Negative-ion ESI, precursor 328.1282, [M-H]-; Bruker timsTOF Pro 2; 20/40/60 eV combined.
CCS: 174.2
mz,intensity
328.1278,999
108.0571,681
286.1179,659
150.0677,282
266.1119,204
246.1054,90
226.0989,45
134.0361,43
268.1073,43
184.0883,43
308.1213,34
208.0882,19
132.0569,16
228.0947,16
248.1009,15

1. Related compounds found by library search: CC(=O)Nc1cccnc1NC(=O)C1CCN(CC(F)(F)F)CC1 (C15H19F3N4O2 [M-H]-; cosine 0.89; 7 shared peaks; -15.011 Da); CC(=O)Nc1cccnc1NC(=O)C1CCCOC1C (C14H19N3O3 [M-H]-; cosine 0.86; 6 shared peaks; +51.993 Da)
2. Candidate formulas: C10H24N3O7P (+0.9 ppm), C17H22ClF2NO (-1.0 ppm), C15H18F3N3O2 (+1.1 ppm), C12H28ClN3OS2 (-2.3 ppm), C12H19F4N3O3 (-2.4 ppm); 49 CHNOPSFCl formulas within 10 ppm
3. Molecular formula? C15H18F3N3O2
4. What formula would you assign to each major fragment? 286.1179 C13H15F3N3O-, 226.0989 C13H12N3O-, 150.0677 C7H8N3O-, 134.0361 C6H4N3O-, 108.0571 C5H6N3-
5. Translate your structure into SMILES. CC(=O)Nc1cccnc1NC(=O)C1CCCC(C(F)(F)F)C1
